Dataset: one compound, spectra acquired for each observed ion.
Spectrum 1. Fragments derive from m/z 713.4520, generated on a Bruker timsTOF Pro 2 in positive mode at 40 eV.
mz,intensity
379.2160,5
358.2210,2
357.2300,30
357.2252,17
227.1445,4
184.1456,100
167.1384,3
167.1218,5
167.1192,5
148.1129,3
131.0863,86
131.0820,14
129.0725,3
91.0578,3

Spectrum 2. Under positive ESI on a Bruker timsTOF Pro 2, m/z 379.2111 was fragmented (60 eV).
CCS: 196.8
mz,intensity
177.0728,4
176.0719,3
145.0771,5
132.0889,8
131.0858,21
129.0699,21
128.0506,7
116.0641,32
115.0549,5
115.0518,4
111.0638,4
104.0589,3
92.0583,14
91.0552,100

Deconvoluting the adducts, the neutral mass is 356.2224 from 713.4520 as [2M+H]+; 356.2219 from 379.2111 as [M+Na]+.
Molecular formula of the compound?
C20H28N4O2
Q: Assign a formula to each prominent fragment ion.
from the [M+Na]+ precursor, 131.0858 C10H11+; 129.0699 C10H9+; 128.0506 C9H6N+; 116.0641 C9H8+; 91.0552 C7H7+
Elucidated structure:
CC(C)(C)c1nc(C(C)(C)NC(=O)NC(c2ccccc2)C2CC2)no1
What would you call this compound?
3-[2-(5-tert-butyl-1,2,4-oxadiazol-3-yl)propan-2-yl]-1-[cyclopropyl(phenyl)methyl]urea
